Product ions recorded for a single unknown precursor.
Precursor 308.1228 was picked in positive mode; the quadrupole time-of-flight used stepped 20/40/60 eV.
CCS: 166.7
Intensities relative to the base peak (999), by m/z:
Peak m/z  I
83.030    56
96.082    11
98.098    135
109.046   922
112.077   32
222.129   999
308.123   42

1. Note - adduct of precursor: [M+H]+
2. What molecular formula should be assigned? C15H18FN3OS
3. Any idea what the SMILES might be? Fc1ccccc1COC1CCN(Cc2nncs2)CC1
